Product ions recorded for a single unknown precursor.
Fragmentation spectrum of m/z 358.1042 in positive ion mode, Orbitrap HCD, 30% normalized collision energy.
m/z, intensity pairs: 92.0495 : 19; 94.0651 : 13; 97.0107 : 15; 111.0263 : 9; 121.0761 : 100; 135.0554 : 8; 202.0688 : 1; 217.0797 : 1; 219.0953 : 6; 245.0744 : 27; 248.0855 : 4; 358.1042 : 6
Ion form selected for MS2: [M+H]+. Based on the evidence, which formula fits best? C18H19N3OS2. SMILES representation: O=C(NCc1cccs1)N(CCc1cccs1)Cc1cccnc1.
